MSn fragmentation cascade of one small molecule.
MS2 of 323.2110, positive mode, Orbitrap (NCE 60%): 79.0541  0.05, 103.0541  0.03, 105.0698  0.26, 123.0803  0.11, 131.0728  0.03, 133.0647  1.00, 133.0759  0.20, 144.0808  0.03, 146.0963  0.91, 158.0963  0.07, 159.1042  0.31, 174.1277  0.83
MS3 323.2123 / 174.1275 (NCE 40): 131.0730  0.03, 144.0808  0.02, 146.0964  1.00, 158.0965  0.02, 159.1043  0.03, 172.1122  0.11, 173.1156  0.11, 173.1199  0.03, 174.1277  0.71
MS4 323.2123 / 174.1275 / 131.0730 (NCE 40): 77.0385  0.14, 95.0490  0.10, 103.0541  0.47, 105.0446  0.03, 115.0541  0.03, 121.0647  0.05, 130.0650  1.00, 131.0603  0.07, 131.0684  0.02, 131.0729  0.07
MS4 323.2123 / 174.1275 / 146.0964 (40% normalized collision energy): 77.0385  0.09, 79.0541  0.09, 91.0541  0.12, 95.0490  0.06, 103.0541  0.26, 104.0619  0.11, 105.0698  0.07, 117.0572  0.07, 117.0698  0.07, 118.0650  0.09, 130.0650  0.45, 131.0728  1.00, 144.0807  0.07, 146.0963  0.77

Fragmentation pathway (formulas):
C21H27N2O+, minus C9H11NO gives C12H16N+, minus C3H7 gives C9H9N+
C21H27N2O+, minus C9H11NO gives C12H16N+, minus C2H4 gives C10H12N+
Question: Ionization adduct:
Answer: [M+H]+
Question: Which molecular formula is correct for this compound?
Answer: C21H26N2O
Question: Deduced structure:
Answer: Cc1ccc(C(=O)NCCc2ccc3c(c2)CCCN3C)cc1C
